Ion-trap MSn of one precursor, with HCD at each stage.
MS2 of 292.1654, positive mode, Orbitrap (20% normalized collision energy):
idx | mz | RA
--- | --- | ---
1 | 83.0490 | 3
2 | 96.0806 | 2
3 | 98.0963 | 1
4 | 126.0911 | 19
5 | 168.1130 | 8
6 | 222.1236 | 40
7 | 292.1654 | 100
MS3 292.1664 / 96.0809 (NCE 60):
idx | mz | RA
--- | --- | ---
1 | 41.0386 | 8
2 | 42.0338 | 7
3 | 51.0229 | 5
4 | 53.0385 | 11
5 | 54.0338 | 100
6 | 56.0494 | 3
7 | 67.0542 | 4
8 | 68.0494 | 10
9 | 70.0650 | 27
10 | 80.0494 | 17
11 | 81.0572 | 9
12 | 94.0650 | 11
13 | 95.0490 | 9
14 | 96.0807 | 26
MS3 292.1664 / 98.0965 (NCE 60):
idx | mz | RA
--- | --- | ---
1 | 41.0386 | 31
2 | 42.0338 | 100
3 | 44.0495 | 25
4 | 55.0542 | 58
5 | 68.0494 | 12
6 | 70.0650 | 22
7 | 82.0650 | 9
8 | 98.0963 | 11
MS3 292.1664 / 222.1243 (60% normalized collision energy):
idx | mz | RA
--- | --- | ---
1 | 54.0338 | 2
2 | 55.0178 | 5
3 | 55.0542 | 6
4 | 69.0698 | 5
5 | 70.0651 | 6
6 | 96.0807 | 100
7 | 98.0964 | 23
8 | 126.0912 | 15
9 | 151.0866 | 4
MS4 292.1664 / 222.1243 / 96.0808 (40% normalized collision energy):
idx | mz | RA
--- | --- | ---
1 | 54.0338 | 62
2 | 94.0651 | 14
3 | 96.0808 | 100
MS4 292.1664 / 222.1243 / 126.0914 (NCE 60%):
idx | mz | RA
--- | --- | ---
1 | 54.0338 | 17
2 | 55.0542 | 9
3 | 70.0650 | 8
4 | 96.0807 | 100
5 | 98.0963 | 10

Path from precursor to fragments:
C15H22N3O3+, minus C9H12N2O3 gives C6H10N+
C15H22N3O3+, minus C9H10N2O3 gives C6H12N+
C15H22N3O3+, minus C4H6O gives C11H16N3O2+, minus C5H6N2O2 gives C6H10N+
C15H22N3O3+, minus C4H6O gives C11H16N3O2+, minus C4H4N2O gives C7H12NO+
- Precursor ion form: [M+H]+
- What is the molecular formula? C15H21N3O3
- 2D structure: C1CC2COC(c3noc(C4CC45CCOC5)n3)CN2C1
- Known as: 3-{hexahydro-1H-pyrrolo[2,1-c][1,4]oxazin-3-yl}-5-{5-oxaspiro[2.4]heptan-1-yl}-1,2,4-oxadiazole
